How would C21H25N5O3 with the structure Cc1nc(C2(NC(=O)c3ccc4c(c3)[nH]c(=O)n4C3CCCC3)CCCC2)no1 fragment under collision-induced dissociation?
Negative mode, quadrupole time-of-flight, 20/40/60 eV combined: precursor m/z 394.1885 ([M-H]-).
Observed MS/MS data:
peaks <- data.frame(mz = c(394.189, 310.157, 242.094, 83.025, 133.041, 241.086, 132.033, 282.161, 200.096),
  intensity = c(1.00, 0.66, 0.34, 0.12, 0.11, 0.06, 0.05, 0.03, 0.02),
  assignment = c("C21H24N5O3-", "C18H20N3O2-", "C13H12N3O2-", "C3H3N2O-", "C7H5N2O-", NA, NA, "C17H20N3O-", NA))
